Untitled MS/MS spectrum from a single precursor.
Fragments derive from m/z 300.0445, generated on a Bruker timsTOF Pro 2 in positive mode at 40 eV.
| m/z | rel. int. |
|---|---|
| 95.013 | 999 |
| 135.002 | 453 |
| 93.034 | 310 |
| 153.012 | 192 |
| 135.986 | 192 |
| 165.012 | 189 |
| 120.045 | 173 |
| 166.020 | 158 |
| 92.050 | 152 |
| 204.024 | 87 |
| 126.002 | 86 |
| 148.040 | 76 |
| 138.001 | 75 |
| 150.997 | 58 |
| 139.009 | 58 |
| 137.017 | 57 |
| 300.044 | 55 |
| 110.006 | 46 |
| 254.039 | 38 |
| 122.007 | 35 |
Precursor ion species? [M+H]+. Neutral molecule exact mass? 299.0365. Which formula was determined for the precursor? C14H10N3O3S+. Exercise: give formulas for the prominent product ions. 153.012 C6H5N2OS+, 135.986 C6H2NOS+, 135.002 C6H3N2S+. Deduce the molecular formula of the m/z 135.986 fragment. C6H2NOS+. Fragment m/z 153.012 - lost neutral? C8H5NO2. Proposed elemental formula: C14H9N3O3S. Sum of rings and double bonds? 12. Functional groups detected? furan, thiophene, pyrimidine. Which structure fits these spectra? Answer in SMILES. O=c1c2sccc2ncn1Cc1cc(-c2ccco2)on1.
